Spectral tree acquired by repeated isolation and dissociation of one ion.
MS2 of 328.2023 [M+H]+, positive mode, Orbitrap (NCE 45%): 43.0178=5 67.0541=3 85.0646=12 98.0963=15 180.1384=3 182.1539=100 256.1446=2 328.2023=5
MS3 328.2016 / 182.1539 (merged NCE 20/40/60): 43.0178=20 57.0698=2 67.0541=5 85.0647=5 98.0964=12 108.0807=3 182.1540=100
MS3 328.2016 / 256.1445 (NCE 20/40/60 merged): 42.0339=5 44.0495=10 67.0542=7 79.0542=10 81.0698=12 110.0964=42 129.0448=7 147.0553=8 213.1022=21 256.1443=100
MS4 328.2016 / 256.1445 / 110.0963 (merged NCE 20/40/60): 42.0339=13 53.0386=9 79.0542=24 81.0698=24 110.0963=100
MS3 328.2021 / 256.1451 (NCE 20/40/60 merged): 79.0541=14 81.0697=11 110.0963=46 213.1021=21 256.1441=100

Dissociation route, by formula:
C19H26N3O2+, minus C8H6N2O gives C11H20NO+
C19H26N3O2+, minus C4H8O gives C15H18N3O+, minus C8H6N2O gives C7H12N+
{"formula": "C19H25N3O2", "smiles": "O=c1c2ccccc2ncn1CC1CCN(CC2CCCO2)CC1"}
